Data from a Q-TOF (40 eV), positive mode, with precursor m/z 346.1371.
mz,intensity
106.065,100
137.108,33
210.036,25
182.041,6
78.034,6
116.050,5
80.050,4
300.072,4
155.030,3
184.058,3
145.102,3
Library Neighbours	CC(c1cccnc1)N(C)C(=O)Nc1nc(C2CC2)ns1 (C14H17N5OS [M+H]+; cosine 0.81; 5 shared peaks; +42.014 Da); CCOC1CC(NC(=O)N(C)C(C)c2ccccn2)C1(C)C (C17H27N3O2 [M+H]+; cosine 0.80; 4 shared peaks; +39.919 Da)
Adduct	[M+H]+
Neutral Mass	345.1289
Formula	C18H17F2N3O2
Smiles	CC(c1ccccn1)N(C)C(=O)c1cc2c(OC(F)F)cccc2[nH]1
